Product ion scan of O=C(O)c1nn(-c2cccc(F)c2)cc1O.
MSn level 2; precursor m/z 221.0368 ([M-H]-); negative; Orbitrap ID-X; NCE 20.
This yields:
DOMINANT (>30%):
150.0351
INTERMEDIATE (5-30%):
110.0405	177.0459 [C9H6FN2O-]	221.0357 [C10H6FN2O3-]
MINOR (<5%):
95.0296 [C6H4F-]
